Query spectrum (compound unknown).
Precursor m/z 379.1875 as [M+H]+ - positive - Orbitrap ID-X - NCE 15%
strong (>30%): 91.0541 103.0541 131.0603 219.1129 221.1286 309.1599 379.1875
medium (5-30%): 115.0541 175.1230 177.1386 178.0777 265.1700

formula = C20H22N6O2
groups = tertiary amine; carbamate; benzene ring; piperazine
smiles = O=C(OCc1ccccc1)N1CCN(C(c2ccccc2)c2nn[nH]n2)CC1
